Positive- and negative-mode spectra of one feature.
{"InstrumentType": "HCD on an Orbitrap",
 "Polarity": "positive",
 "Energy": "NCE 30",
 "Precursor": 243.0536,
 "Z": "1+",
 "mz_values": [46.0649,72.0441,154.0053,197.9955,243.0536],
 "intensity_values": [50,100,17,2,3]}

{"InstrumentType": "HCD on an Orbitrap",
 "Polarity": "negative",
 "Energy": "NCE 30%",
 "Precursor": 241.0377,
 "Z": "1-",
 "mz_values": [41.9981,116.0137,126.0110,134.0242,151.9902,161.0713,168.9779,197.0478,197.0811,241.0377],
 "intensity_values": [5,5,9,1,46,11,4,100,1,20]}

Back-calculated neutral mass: 242.0463 from 243.0536 as [M+H]+, 242.0450 from 241.0377 as [M-H]-.
Formula: C10H11ClN2O3
Fragments: from the [M-H]- precursor, 197.0478 C9H10ClN2O-, 161.0713 C9H9N2O-, 151.9902 C7H3ClNO-, 126.0110 C6H5ClN-, 41.9981 CNO-
Smiles: c1c(NC(=O)N(C)C)ccc(C(=O)O)c1Cl
Name: 2-chloro-4-[(dimethylcarbamoyl)amino]benzoic acid
